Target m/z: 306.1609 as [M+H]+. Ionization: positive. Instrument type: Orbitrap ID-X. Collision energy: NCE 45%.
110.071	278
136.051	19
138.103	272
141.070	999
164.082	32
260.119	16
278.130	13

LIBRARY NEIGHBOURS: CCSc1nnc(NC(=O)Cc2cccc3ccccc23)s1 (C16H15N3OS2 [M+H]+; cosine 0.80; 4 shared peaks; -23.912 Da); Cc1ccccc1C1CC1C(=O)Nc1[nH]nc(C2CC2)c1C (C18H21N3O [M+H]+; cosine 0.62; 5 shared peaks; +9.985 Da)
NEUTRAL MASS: 305.1528
CANDIDATE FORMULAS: C7H22F2N7O2P (-1.5 ppm), C19H19N3O (+2.7 ppm), C11H20F5N3O (+3.2 ppm), C9H17F2N9O (+4.0 ppm); 14 CHNOPSFCl formulas within 5 ppm
FORMULA: C19H19N3O
SMILES: O=C(Cc1ccc2ccccc2c1)Nc1cc(C2CCC2)[nH]n1
NAME: CDK5 inhibitor 20-223
